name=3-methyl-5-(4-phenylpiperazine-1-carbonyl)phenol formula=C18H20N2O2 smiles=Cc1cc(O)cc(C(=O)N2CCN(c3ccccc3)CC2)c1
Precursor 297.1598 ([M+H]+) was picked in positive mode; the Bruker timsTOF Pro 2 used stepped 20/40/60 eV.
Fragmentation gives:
- +++ (> 30 %): 135.0445 [C8H7O2+] 107.0493 [C7H7O+]
- ++ (5–30 %): 297.1600 [C18H21N2O2+] 79.0542 [C6H7+] 77.0386 [C6H5+]
- + (≤ 5 %): 161.1079 [C10H13N2+]
CCS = 177.0
